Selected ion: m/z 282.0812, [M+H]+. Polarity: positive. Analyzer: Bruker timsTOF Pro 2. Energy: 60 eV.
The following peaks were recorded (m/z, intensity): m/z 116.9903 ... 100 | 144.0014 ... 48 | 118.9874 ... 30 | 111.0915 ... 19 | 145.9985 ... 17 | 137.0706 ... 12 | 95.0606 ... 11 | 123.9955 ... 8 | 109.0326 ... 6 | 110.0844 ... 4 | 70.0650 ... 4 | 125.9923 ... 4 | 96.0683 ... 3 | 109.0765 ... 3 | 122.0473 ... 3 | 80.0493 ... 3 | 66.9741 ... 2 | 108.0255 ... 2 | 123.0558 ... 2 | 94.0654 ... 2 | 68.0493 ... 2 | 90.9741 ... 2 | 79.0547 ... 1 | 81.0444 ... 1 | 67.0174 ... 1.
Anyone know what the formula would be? C13H13ClFN3O
Can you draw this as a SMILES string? Cc1nn(C)c(C)c1C(=O)Nc1ccc(Cl)cc1F
